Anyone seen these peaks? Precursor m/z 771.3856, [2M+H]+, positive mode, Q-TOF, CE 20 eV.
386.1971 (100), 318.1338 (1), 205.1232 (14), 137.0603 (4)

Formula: C22H27NO5
Smiles: COc1cc(OC)cc(C(=O)NCc2ccc(OC3CCCC3)c(OC)c2)c1
